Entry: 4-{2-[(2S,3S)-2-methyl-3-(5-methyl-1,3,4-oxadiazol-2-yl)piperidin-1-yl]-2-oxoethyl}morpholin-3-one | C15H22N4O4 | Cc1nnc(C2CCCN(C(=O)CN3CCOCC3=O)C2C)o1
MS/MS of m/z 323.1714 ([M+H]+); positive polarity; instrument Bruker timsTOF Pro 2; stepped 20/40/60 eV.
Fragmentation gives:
86.0607 / 44 C4H8NO+
114.0559 / 53 C5H8NO2+
139.0876 / 39 C7H11N2O+
142.0510 / 59 C6H8NO3+
182.1301 / 100 C9H16N3O+
CCS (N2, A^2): 168.4
